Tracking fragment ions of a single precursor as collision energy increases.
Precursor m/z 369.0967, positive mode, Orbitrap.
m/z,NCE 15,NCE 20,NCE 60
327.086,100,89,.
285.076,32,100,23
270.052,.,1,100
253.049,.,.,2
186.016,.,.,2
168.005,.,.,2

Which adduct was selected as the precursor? [M+H]+. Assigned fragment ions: 327.086 C18H15O6+, 285.076 C16H13O5+. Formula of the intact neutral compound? C20H16O7. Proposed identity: 5,7-Diacetoxy-8-methoxyflavone. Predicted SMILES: COc1c(OC(C)=O)cc(OC(C)=O)c2c(=O)cc(-c3ccccc3)oc12.
